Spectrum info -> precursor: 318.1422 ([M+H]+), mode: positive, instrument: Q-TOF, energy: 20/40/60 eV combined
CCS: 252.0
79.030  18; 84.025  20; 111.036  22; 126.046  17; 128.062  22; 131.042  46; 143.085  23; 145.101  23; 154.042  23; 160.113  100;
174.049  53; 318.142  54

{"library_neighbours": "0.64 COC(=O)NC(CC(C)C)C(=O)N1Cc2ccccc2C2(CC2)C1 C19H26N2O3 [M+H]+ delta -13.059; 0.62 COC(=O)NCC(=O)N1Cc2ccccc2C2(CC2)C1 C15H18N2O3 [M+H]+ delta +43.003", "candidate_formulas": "C9H24FN5O2S2 (-2.0 ppm), C17H17F2N3O (+3.0 ppm), C12H26ClFNO3P (+8.3 ppm); 38 CHNOPSFCl formulas within 10 ppm", "formula": "C17H17F2N3O", "fragments": "174.049 C6H6F2N3O+, 143.085 C11H11+, 131.042 C5H5F2N2+", "smiles": "Cc1ccc2c(c1)C(NC(=O)c1cc(C(F)F)ncn1)CCC2", "name": "6-(difluoromethyl)-N-[(1S)-7-methyl-1,2,3,4-tetrahydronaphthalen-1-yl]pyrimidine-4-carboxamide"}
